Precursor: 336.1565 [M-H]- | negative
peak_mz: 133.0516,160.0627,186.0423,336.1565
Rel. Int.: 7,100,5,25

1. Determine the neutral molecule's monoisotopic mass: 337.1651
2. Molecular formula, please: C17H19N7O
3. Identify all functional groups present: aniline nitrogen; urea; benzene ring; pyrazole; pyrimidine
4. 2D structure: CN(C)c1cccc(CNC(=O)Nc2cnn(-c3ncccn3)c2)c1
5. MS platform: Bruker timsTOF Pro 2
6. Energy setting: 20 eV
7. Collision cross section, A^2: 189.2
